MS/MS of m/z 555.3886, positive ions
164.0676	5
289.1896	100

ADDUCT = [2M+Na]+
FORMULA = C15H26N2O2
PRECURSOR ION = C30H52N4NaO4+
RDBE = 4
SMILES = O=C(NCCC1(O)CCC1)N1CCCC(C2CC2)C1
INSTRUMENT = Bruker timsTOF Pro 2
COLLISION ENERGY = 60 eV
CCS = 243.9
